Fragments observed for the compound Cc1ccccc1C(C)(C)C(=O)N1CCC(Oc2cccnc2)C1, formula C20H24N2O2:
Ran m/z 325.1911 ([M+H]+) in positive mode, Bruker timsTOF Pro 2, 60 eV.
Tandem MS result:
#Ion m/z|Rel. Int.|Ion
70.065|22|C4H8N+
77.039|58|C6H5+
78.034|35|C5H4N+
79.055|66|C6H7+
91.055|43|C7H7+
93.070|54|C7H9+
96.045|881|C5H6NO+
103.055|69|
105.070|1000|
110.097|137|C7H12N+
133.102|91|C10H13+
